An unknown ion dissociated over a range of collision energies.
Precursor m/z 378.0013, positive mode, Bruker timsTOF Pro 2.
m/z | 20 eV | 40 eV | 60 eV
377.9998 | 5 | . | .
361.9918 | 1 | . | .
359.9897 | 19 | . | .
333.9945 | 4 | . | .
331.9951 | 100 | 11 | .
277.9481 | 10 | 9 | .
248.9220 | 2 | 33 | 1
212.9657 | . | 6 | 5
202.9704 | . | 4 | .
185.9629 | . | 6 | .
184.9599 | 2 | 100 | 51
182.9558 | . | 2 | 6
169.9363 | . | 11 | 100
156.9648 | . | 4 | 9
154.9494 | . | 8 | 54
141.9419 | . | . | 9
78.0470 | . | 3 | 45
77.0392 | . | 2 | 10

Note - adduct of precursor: [M+H]+. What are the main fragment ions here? 359.9897 C13H15BrNO4S+, 331.9951 C12H15BrNO3S+, 248.9220 C7H6BrO3S+, 184.9599 C7H6BrO+, 154.9494 C6H4Br+, 78.0470 C6H6+, 77.0392 C6H5+. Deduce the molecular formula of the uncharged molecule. C13H16BrNO5S. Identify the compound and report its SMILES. COc1cc(Br)cc(S(=O)(=O)N2CCCC(C(=O)O)C2)c1.
